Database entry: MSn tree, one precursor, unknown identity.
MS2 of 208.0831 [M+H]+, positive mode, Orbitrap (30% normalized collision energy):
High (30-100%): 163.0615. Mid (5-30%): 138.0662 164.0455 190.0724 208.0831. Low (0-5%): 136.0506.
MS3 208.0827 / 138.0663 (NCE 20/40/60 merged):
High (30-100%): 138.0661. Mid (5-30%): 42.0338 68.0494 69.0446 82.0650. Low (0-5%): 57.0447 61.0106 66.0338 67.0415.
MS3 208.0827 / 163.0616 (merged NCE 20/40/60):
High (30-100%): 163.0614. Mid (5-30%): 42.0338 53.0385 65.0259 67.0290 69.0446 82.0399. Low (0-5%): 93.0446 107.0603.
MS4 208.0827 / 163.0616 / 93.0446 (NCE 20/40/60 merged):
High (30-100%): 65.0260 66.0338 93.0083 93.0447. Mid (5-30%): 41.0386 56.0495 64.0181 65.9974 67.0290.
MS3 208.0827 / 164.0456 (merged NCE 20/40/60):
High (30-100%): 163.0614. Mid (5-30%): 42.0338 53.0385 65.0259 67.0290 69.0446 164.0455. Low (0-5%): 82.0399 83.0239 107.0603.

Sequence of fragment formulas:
C8H10N5O2+, minus CH3NO gives C7H7N4O+, minus C2H2N2O gives C5H5N2+
C8H10N5O2+, minus CH4N2 gives C7H6N3O2+
1. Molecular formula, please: C8H9N5O2
2. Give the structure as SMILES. Cc1nn(C)c(-n2cncn2)c1C(=O)O
